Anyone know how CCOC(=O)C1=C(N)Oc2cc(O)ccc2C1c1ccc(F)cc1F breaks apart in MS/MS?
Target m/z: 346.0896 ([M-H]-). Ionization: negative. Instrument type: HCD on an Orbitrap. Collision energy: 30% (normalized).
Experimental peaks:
65.998;532|213.035;195|231.046;115|233.041;999|300.047;49
